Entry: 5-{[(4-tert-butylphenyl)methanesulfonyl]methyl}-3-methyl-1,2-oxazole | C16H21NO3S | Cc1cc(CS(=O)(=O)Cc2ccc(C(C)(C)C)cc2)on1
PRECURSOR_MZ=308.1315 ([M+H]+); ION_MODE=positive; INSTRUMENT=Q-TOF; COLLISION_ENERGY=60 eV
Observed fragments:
117.0707 <100> C9H9+ | 132.0941 <43> C10H12+ | 91.0549 <17> C7H7+ | 105.0704 <15> | 119.0861 <15> C9H11+ | 115.0551 <11> C9H7+ | 104.0626 <8> | 131.0864 <7> C10H11+ | 147.1182 <6> C11H15+ | 79.0548 <3> C6H7+ | 77.0388 <3> C6H5+ | 103.0548 <3> | 107.0860 <3>
Collision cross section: 176.4
